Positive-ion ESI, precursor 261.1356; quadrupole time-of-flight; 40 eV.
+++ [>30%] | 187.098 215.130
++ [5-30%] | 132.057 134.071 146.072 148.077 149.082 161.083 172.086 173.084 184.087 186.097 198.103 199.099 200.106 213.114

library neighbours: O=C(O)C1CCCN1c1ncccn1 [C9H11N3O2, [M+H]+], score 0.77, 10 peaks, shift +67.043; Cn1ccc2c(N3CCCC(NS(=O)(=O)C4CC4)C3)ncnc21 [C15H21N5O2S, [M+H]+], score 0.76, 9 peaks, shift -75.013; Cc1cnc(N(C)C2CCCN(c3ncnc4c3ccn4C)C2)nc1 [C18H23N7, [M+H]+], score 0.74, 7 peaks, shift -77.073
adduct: [M+H]+
formula: C13H16N4O2
fragments: 215.130 C12H15N4+; 199.099 C11H11N4+; 198.103 C12H12N3+; 187.098 C10H11N4+; 132.057 C7H6N3+
groups: carboxylic acid; pyrrolidine; pyrazole
smiles: c1cnc(N2CCC(C)(C(=O)O)C2)c2cc(C)nn12
name: 3-methyl-1-{2-methylpyrazolo[1,5-a]pyrazin-4-yl}pyrrolidine-3-carboxylic acid
